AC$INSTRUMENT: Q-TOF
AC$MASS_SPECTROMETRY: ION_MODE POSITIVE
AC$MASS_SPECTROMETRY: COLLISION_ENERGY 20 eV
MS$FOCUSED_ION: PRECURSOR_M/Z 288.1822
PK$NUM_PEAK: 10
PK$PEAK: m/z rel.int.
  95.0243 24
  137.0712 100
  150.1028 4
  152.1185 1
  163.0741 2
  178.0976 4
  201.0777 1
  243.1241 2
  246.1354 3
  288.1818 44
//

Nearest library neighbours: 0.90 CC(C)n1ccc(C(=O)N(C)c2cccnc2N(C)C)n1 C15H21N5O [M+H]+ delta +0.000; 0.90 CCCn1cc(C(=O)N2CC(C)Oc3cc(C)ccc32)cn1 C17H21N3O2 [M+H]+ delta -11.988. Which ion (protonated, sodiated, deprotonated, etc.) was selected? [M+H]+. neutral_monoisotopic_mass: 287.1746. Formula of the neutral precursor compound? C15H21N5O. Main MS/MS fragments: 178.0976 C9H12N3O+, 150.1028 C8H12N3+, 137.0712 C7H9N2O+, 95.0243 C4H3N2O+. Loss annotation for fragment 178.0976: C6H10N2. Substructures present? amide; pyridine; pyrazole. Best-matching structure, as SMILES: CC(C)n1nccc1C(=O)N(C)c1cccnc1N(C)C.
